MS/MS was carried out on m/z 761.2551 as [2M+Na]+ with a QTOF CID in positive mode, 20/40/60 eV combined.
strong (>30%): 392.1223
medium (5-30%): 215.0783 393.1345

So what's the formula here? C19H19N3O5. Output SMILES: CC(=O)Nc1ccc(O)c(C(=O)NCc2cccc(N3CCOC3=O)c2)c1.
